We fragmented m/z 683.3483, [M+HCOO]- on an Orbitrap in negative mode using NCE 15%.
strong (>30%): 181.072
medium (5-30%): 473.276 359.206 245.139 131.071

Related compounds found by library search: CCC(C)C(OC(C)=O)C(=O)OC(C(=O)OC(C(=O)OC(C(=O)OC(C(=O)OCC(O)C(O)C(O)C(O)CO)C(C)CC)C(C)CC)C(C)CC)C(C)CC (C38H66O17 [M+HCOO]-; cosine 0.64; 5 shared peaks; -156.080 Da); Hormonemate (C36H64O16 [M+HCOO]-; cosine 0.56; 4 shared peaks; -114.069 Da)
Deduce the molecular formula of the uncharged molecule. C30H54O14
What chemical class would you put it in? Depsipeptides
Identify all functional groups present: ester, alcohol
Propose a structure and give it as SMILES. CCC(C)C(O)C(=O)OC(C(=O)OC(C(=O)OC(C(=O)OCC(O)C(O)C(O)C(O)CO)C(C)CC)C(C)CC)C(C)CC
